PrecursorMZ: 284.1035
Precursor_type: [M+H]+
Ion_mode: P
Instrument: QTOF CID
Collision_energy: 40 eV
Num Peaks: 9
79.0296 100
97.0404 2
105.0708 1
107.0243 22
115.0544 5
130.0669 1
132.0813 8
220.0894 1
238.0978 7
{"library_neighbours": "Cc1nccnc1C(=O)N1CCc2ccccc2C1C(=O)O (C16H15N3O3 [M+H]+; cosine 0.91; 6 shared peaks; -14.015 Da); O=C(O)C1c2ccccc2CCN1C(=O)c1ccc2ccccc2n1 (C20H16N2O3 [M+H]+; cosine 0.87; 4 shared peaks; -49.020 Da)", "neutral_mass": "283.0957", "formula": "C15H13N3O3", "precursor_ion": "C15H14N3O3+", "groups": "carboxylic acid, amide, benzene ring", "smiles": "O=C(O)C1c2ccccc2CCN1C(=O)c1cnccn1"}
